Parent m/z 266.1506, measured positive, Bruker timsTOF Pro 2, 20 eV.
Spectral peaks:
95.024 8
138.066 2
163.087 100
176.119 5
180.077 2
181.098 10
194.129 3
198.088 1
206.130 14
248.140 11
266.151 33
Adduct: [M+H]+. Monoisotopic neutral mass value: 265.1426. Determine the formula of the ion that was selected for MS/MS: C13H20N3O3+. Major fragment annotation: 248.140 C13H18N3O2+; 206.130 C11H16N3O+; 163.087 C9H11N2O+. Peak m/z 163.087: C9H11N2O+. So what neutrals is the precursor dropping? H2O (water) to 248.140, C2H4O2 (acetic acid) to 206.130. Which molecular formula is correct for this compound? C13H19N3O3. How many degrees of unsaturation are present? 6. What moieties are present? carboxylic acid; amide; pyrazole. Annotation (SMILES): CN(CCC(=O)O)C(=O)c1ccn(C2CCCC2)n1.
